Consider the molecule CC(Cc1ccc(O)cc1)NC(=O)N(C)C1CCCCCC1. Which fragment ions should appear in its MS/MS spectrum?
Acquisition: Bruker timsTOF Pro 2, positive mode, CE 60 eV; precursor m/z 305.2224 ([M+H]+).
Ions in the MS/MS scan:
{77.0395 [14] = C6H5+, 79.0548 [6] = C6H7+, 91.0545 [2] = C7H7+, 107.0496 [100] = C7H7O+, 115.0548 [2] = C9H7+}
